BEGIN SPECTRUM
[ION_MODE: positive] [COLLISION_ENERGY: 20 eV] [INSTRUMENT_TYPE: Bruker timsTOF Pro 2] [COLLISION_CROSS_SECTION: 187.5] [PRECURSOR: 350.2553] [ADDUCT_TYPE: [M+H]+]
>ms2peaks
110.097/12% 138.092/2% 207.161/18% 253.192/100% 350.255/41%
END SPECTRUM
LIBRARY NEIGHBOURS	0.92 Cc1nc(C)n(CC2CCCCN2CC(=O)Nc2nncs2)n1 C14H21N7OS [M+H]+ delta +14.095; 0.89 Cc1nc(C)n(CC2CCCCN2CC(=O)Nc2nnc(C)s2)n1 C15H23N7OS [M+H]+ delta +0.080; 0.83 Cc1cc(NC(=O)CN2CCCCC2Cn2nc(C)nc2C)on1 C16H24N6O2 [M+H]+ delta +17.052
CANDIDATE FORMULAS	C18H31N5O2 (+0.7 ppm), C18H39NOS2 (+2.1 ppm), C15H32FN5O3 (-2.6 ppm), C17H35NO6 (+4.5 ppm); 11 CHNOPSFCl formulas within 10 ppm
FORMULA	C18H31N5O2
FRAGMENTS	253.192 C14H25N2O2+, 207.161 C11H19N4+, 110.097 C7H12N+
SMILES	Cc1nc(C)n(CC2CCCN2C(C)C(=O)N2CC(C)OC(C)C2)n1
